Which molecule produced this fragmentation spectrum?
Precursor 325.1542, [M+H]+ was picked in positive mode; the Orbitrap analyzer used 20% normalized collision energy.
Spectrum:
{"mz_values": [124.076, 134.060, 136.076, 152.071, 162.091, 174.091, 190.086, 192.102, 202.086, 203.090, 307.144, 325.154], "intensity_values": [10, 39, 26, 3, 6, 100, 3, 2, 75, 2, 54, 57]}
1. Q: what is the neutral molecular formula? C19H20N2O3
2. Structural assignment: COc1ccccc1NC1C(=O)C=CC1Nc1ccccc1OC
